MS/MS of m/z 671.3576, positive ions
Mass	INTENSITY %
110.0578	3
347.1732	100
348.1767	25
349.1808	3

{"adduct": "[2M+Na]+", "neutral_mass": "324.1838", "formula": "C20H24N2O2", "smiles": "Cc1cccc(C(NC(=O)N2CCC2CO)c2cccc(C)c2)c1", "instrument": "Bruker timsTOF Pro 2", "collision_energy": "40 eV", "ccs": "274.6"}
